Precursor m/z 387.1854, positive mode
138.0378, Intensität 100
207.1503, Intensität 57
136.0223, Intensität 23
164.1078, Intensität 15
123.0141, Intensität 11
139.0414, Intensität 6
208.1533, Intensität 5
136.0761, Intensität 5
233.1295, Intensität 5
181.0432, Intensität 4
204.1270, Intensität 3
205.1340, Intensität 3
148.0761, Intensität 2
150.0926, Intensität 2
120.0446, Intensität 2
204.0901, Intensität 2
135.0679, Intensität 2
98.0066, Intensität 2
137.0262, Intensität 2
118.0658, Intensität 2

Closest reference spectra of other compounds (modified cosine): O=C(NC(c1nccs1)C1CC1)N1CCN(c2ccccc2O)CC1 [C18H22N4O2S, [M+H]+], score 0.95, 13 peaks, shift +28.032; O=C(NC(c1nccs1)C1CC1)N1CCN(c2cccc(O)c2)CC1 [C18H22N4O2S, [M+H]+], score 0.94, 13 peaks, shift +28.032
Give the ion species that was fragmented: [M+H]+
Candidate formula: C20H26N4O2S
MS2 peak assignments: 207.1503 C12H19N2O+, 164.1078 C10H14NO+, 138.0378 C7H8NS+, 136.0223 C7H6NS+, 123.0141 C6H5NS+
Output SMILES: CCOc1ccccc1N1CCN(C(=O)NC(c2nccs2)C2CC2)CC1
MS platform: Bruker timsTOF Pro 2
CE: 40 eV
Collision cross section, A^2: 193.7
